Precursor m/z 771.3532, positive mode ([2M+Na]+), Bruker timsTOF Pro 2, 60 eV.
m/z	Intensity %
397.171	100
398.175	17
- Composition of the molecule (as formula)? C18H25F3N2O3
- Calculated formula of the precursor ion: C36H50F6N4NaO6+
